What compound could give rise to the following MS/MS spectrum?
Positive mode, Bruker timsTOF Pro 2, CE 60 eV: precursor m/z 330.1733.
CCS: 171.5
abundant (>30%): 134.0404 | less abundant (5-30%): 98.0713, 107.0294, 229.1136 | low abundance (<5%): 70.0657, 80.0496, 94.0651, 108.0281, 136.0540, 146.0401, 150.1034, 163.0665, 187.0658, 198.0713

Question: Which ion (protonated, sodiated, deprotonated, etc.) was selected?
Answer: [M+H]+
Question: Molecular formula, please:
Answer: C17H20FN5O
Question: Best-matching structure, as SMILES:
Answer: N1(Cc2cc(F)ccc2C#N)CCCC(O)(Cc2nncn2C)C1
